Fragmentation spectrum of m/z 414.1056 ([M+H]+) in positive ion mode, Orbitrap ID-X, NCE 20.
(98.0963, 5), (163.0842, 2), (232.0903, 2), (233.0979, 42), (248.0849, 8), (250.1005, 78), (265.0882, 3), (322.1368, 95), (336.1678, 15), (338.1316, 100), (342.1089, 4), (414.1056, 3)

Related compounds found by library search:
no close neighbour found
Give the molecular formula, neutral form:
C19H19N5O2S2
Composition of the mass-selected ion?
C19H20N5O2S2+
Interpreted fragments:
98.0963 C6H12N+
Translate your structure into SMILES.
O=S(=O)(c1ccccc1)c1nnn2c1nc(N1CCCCCC1)c1sccc12
